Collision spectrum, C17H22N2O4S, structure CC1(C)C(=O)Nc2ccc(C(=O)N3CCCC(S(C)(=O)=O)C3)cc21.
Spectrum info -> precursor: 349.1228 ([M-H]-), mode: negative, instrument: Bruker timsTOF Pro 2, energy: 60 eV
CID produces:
63.963/4 [O2S-]
78.986/14 [CH3O2S-]
144.045/16 [C9H6NO-]
145.053/4
158.061/5 [C10H8NO-]
159.069/100 [C10H9NO-]
173.085/8 [C11H11NO-]
185.073/4 [C11H9N2O-]
186.092/4 [C12H12NO-]
199.052/5 [C11H7N2O2-]
200.059/21 [C11H8N2O2-]
213.067/8 [C12H9N2O2-]
214.075/23 [C12H10N2O2-]
215.083/55 [C12H11N2O2-]
226.075/5 [C13H10N2O2-]
229.099/29 [C13H13N2O2-]
241.098/11 [C14H13N2O2-]
253.098/33 [C15H13N2O2-]
254.106/44 [C15H14N2O2-]
269.131/33 [C16H17N2O2-]
